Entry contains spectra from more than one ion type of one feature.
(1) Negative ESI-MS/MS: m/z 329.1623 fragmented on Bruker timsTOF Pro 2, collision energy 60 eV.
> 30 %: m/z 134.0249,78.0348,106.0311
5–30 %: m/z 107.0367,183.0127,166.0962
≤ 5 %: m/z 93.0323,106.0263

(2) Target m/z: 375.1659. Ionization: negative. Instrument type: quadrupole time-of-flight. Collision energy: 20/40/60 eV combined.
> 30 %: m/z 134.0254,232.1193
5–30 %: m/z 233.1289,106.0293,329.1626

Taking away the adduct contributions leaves 330.1696 from 329.1623 as [M-H]-, 330.1677 from 375.1659 as [M+HCOO]-.
{"formula": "C17H22N4O3", "fragments": "from the [M-H]- precursor, 134.0249 C7H4NO2-, 106.0311 C6H4NO-, 78.0348 C5H4N-", "smiles": "Cc1noc(COc2ccc(NC(=O)CCC3CCNC3)cc2)n1"}
